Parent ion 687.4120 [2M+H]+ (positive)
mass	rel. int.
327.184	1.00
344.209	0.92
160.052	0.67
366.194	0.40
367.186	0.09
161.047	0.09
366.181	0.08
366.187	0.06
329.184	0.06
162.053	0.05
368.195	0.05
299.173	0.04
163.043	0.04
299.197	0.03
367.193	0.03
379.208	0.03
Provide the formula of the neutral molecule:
C18H25N5O2
Elemental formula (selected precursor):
C36H51N10O4+
Assigned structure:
c12cc(C(=O)N(CCC3CCCCC3)CC(N)=O)ccc1n(C)nn2
Instrument:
Bruker timsTOF Pro 2
Collision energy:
20/40/60 eV combined
CCS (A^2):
267.1
